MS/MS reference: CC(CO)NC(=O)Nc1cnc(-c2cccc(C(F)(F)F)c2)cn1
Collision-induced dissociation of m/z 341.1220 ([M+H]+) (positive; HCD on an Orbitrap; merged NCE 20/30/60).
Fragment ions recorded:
**low abundance, ≤ 5 %** 159.042 166.046 194.041 220.068 [C11H8F2N3+] 241.059
**less abundant, 5–30 %** 58.065 [C3H8N+] 59.049 [C3H7O+] 176.031 186.053 196.037 213.064 341.122 [C15H16F3N4O2+]
**abundant, > 30 %** 76.076 [C3H10NO+] 214.048 240.075 [C11H9F3N3+] 266.054 [C12H7F3N3O+]
